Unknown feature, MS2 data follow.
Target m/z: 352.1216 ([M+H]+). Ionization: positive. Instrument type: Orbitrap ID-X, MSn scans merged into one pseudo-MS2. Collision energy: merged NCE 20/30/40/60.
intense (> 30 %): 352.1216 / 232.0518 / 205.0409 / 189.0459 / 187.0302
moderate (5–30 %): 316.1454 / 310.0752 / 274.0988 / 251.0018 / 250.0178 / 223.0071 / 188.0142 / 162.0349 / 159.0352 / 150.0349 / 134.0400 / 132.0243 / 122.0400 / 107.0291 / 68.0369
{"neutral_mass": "351.1150", "precursor_ion": "C17H20ClFN3O2+", "fragments": "251.0018 C11H5ClFN2O2+; 232.0518 C11H7FN3O2+; 223.0071 C10H5ClFN2O+; 189.0459 C10H6FN2O+; 187.0302 C10H4FN2O+", "formula": "C17H19ClFN3O2", "rdbe": "9", "groups": "amide; benzene ring; pyrimidine; aryl fluoride; aryl chloride", "smiles": "CC(C)N(C(=O)c1cc(F)ccc1Oc1cncnc1Cl)C(C)C", "name": "2-((4-Chloropyrimidin-5-yl)oxy)-5-fluoro-N,N-diisopropylbenzamide"}
